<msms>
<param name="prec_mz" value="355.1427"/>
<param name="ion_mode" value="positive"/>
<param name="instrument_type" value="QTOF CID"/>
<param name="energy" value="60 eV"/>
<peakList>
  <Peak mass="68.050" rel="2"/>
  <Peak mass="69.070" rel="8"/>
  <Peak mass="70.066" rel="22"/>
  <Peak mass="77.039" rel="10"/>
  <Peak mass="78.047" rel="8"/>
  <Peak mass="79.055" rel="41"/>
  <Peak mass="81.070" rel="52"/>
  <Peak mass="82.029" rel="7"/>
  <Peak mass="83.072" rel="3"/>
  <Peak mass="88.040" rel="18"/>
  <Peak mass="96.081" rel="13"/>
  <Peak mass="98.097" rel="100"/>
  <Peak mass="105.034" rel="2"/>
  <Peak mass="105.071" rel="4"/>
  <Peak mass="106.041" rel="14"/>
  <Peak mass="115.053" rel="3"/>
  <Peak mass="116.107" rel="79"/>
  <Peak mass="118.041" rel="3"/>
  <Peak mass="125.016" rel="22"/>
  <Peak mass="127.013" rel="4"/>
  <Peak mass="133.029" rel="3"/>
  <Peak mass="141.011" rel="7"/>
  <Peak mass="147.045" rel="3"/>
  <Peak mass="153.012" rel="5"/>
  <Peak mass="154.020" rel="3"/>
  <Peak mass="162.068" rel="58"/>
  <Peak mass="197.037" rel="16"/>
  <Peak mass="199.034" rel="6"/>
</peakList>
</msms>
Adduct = [M+H]+
Neutral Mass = 354.1346
Precursor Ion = C17H24ClN2O4+
Formula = C17H23ClN2O4
Rdbe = 7
Smiles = O=C(NCCc1cc(Cl)c2c(c1)OCCO2)N1CCCC(CO)C1
